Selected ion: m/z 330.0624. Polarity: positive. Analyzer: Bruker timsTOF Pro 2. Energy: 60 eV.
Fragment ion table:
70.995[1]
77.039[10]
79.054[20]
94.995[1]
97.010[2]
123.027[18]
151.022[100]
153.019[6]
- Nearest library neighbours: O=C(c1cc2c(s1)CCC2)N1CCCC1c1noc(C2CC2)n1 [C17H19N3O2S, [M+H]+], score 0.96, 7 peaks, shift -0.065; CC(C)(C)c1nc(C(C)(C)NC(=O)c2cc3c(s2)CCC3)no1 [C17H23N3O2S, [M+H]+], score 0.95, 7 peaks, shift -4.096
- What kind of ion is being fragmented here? [M+H-NH3]+
- Candidate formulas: C17H18N2O2S2 (+2.0 ppm), C15H20FO4PS (+3.7 ppm), C12H10F4N6O2 (+4.4 ppm), C7H11ClF4N10 (+6.9 ppm); 111 CHNOPSFCl formulas within 10 ppm
- Identify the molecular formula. C17H18N2O2S2
- The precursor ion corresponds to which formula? C17H16NO2S2+
- Structural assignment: NC(=O)c1c(NC(=O)c2cc3c(s2)CCC3)sc2c1CCCC2
- Any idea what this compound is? 2-{4H,5H,6H-cyclopenta[b]thiophene-2-amido}-4,5,6,7-tetrahydro-1-benzothiophene-3-carboxamide
